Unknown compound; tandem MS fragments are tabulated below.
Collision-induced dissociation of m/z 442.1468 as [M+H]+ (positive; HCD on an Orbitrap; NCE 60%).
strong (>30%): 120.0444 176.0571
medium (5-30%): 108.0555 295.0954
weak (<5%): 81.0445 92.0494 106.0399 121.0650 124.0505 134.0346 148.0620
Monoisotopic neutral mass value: 441.1397. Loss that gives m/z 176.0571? C12H14N2O5. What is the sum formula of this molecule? C19H19N7O6. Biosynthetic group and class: Alkaloids / Pseudoalkaloids. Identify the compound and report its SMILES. Nc1nc(=O)c2nc(CNc3ccc(C(=O)NC(CCC(=O)O)C(=O)O)cc3)cnc2[nH]1. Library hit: 2-((4-((2-Amino-4-Oxo-1H-Pteridin-6-Yl)Methylamino)Benzoyl)Amino)Pentanedioic Acid.
